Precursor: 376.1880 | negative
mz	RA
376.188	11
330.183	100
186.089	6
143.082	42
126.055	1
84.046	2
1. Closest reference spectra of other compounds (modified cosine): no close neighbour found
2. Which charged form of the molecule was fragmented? [M+HCOO]-
3. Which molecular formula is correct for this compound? C18H25N3O3
4. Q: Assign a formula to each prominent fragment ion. 330.183 C18H24N3O3-, 186.089 C7H12N3O3-, 143.082 C6H11N2O2-
5. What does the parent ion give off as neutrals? CH2O2 (formic acid from the adduct) to 330.183
6. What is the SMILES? NC(=O)C1CCC(CNC(=O)NC2CCCC2c2ccccc2)O1
7. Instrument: Bruker timsTOF Pro 2
8. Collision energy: 20/40/60 eV combined
9. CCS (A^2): 186.2
